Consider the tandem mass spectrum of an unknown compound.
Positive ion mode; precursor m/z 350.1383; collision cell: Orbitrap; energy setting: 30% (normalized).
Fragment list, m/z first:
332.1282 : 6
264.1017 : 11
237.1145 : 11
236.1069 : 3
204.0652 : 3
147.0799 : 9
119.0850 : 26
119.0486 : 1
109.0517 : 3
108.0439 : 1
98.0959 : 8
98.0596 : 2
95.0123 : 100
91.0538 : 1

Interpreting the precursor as [M+H]+ gives M = 350.1383 - 1.0073, i.e. 349.1310 Da.
Accurate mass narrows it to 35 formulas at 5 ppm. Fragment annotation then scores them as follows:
C11H17F2N7O4 0.0 ppm, 98%
C21H19NO4 -1.1 ppm, 100%
C15H20N5O3P +1.9 ppm, 100%
Fragment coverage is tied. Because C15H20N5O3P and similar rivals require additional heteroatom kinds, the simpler C21H19NO4 is chosen (-1.1 ppm; RDBE 13).
Top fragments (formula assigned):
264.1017 C17H14NO2+, loss of C4H6O2
237.1145 C16H15NO+, loss of C5H5O3
147.0799 C10H11O+, loss of C11H9NO3
119.0850 C9H11+, loss of C12H9NO4
95.0123 C5H3O2+, loss of C16H17NO2
Explained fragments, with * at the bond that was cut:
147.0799 *C(C)C(=O)c1ccc(C)cc1
95.0123 *C(=O)c1ccco1
Output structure Cc1ccc(C(=O)C(C)Oc2cccc(NC(=O)c3ccco3)c2)cc1, formula C21H19NO4.
